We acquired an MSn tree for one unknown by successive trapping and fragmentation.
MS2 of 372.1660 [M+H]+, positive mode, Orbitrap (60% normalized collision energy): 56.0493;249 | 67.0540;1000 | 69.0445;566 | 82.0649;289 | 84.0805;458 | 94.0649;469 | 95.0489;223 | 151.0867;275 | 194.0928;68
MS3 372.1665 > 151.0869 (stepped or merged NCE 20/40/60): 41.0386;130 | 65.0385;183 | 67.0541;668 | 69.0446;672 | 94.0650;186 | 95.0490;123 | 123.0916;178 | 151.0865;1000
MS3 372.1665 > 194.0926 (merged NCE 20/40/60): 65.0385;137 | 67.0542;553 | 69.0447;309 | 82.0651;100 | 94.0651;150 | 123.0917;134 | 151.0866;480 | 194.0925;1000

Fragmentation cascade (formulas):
C18H22N5O4+ -(C10H11N3O3)-> C8H11N2O+
C18H22N5O4+ -(C9H10N2O2)-> C9H12N3O2+
- Neutral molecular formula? C18H21N5O4
- Structural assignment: Cc1noc(C2CCN(C(=O)Nc3ccc4c(c3)NC(=O)C(C)O4)CC2)n1
